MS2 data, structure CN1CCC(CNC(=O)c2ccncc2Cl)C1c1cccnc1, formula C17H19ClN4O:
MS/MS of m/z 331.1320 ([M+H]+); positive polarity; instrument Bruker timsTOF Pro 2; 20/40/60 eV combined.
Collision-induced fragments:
80.049:257 84.984:79 96.081:677 111.995:213 117.058:135 120.081:246 130.065:90 132.081:109 139.990:504 144.081:95 163.123:134 175.123:128 288.090:74 300.090:101 331.132:999
CCS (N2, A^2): 178.2
